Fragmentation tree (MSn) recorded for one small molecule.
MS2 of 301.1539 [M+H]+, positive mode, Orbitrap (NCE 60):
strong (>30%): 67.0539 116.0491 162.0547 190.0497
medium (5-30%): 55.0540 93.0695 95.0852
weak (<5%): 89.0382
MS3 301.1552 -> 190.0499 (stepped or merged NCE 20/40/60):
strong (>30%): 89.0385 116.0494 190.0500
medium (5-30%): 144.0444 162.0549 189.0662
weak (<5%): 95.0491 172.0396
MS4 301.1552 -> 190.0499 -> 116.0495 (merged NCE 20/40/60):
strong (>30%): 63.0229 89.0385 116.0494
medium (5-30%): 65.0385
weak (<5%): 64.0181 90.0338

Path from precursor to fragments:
C17H21N2O3+ -(C7H13N)-> C10H8NO3+ -(C2H2O3)-> C8H6N+
Based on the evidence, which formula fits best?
C17H20N2O3
Structure, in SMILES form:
O=C(NC1CCC(CO)CC1)c1coc(-c2ccccc2)n1
